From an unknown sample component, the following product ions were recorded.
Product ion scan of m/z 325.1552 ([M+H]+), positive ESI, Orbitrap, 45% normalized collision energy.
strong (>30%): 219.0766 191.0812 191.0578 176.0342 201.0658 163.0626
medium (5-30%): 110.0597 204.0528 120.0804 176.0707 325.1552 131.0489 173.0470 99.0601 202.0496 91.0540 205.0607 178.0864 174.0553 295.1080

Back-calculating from [M+H]+, 325.1552 - 1.0073 yields a neutral mass of 324.1479 Da.
Accurate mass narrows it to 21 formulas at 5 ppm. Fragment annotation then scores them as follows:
C12H20N8OS -0.5 ppm, 97%
C19H20N2O3 +1.6 ppm, 97%
C16H21FN2O4 -1.9 ppm, 92%
C9H18F2N8O3 +2.9 ppm, 88%
C9H21FN8O2S -4.0 ppm, 97%
Equal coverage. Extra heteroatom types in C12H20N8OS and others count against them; C19H20N2O3 stands (+1.6 ppm, RDBE 11).
Annotated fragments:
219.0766 C11H11N2O3+, loss of C8H10
204.0528 C10H8N2O3+, loss of C9H13
201.0658 C11H9N2O2+, loss of C8H12O
191.0812 C10H11N2O2+, loss of C9H10O
191.0578 C10H9NO3+, loss of C9H12N
176.0342 C9H6NO3+, loss of C10H15N
163.0626 C9H9NO2+, loss of C10H12NO
120.0804 C8H10N+, loss of C11H11NO3; phenylalanine immonium
110.0597 C6H8NO+, loss of C13H13NO2
Proposed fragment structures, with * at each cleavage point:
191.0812 *N=C(C)c1c(N*)ccc(OC)c1OC
176.0342 *C(=O)Nc1ccc(OC)c(OC)c1*
These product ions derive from COc1ccc2c(c1OC)C(C)=NC(Cc1ccccc1)C(=O)N2, molecular formula C19H20N2O3.
